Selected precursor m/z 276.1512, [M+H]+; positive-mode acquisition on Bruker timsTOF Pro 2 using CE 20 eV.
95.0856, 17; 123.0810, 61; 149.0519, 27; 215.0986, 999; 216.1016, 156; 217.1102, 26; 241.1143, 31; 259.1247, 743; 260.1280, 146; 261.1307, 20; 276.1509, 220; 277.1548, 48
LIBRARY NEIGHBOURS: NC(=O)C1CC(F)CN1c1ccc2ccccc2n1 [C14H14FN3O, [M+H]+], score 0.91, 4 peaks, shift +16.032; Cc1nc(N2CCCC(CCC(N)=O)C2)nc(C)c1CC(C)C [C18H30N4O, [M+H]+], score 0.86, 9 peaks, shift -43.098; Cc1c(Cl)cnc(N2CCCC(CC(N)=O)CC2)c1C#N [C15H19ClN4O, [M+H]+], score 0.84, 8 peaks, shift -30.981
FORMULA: C15H18FN3O
PRECURSOR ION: C15H19FN3O+
SMILES: N#Cc1c(F)cccc1N1CCCC(CC(N)=O)CC1
